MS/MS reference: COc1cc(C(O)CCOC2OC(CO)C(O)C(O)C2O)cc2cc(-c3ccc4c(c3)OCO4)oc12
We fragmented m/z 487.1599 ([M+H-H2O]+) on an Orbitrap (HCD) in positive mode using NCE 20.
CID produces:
# ABUNDANT [above 30% of base peak]
309.1123
# LESS ABUNDANT [5-30%]
281.0812, 281.1175
# LOW ABUNDANCE [below 5%]
307.0967
